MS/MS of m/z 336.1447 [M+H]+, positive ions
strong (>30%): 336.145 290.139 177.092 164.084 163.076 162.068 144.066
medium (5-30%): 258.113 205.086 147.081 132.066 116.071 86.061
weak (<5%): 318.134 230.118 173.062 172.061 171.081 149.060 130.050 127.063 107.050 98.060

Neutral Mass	335.1369
Formula	C17H21NO6
Fragments	290.139 C16H20NO4+; 177.092 C11H13O2+; 164.084 C10H12O2+; 162.068 C10H10O2+; 144.066 C6H10NO3+
Smiles	CC=Cc1ccc(OCC(=O)N2CCOCC2C(=O)O)c(OC)c1
Instrument	Bruker timsTOF Pro 2
Collision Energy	20 eV
Ccs	182.4
